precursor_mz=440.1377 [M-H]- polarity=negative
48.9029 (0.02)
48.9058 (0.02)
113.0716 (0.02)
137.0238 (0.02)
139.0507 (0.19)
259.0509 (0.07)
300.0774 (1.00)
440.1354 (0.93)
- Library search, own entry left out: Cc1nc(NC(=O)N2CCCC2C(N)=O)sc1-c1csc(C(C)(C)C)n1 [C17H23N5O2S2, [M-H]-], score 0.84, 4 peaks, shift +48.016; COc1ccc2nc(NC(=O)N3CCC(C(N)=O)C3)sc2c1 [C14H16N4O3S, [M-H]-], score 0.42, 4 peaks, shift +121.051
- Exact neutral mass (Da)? 441.1446
- Candidate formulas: C25H15N9 (-0.1 ppm), C19H22F3N5O2S (+0.8 ppm), C16H30Cl2N5O3P (-3.1 ppm), C11H26F2N5O9P (+3.1 ppm), C19H20ClN9O2 (+4.8 ppm); 107 CHNOPSFCl formulas within 5 ppm
- What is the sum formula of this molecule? C19H22F3N5O2S
- Exercise: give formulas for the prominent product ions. 139.0507 C6H7N2O2-
- Compound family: Carboxylic acids and derivatives / Amino acids, peptides, and analogues
- Name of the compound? alpelisib
- Annotated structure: Cc1nc(NC(=O)N2CCCC2C(N)=O)sc1-c1ccnc(C(C)(C)C(F)(F)F)c1
- Instrument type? Orbitrap ID-X
- Energy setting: NCE 20
